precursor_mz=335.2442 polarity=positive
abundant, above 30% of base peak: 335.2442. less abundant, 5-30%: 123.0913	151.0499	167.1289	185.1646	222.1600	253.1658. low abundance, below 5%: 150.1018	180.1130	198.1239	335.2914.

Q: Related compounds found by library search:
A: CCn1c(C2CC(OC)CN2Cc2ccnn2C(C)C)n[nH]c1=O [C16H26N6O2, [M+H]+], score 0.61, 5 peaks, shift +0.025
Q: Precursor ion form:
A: [M+H]+
Q: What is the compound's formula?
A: C18H30N4O2
Q: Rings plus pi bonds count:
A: 6
Q: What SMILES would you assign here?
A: CCC(OC1CCCCC1)C(=O)NC(C)c1nnc2n1CCCC2
Q: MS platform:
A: Orbitrap ID-X
Q: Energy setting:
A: NCE 20
